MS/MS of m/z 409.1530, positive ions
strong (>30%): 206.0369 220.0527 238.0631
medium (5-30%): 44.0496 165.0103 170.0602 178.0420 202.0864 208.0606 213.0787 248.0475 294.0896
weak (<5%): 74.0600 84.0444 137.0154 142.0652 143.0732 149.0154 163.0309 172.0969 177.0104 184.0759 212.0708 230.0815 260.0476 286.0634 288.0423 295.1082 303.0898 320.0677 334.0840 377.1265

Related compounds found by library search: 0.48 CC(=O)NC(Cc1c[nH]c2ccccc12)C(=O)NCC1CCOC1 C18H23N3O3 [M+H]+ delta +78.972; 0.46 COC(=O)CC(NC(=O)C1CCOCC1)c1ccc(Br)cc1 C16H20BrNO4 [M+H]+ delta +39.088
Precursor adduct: [M+H]+
Calculate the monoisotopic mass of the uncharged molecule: 408.1452
Neutral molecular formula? C20H25ClN2O5
Exercise: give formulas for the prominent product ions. 294.0896 C15H17ClNO3+; 248.0475 C13H11ClNO2+; 238.0631 C12H13ClNO2+; 220.0527 C12H11ClNO+; 208.0606 C10H10NO4+; 206.0369 C11H9ClNO+; 170.0602 C11H8NO+; 44.0496 C2H6N+
MS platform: Orbitrap ID-X
CE: 30% (normalized)
